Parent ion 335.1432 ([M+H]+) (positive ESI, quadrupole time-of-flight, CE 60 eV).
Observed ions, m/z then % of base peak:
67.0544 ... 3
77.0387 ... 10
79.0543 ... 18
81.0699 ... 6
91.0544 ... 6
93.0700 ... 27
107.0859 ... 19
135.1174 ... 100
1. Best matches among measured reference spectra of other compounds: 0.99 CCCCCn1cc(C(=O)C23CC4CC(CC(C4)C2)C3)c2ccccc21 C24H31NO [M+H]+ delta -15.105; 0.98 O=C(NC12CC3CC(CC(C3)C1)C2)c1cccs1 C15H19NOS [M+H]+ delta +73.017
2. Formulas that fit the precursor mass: C17H22N2O3S (+2.4 ppm), C16H27ClO3S (-3.1 ppm), C10H22F3N4O3P (-6.7 ppm), C12H26ClF2N2O2P (-8.8 ppm); 63 CHNOPSFCl formulas within 10 ppm
3. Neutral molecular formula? C17H22N2O3S
4. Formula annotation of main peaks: 135.1174 C10H15+; 107.0859 C8H11+; 93.0700 C7H9+
5. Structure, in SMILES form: COC(=O)Cc1csc(NC(=O)C23CC4CC(CC(C4)C2)C3)n1
